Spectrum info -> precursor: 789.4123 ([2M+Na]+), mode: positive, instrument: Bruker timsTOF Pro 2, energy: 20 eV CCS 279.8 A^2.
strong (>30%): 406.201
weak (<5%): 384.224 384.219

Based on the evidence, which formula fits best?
C23H29NO4
Unsaturation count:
10
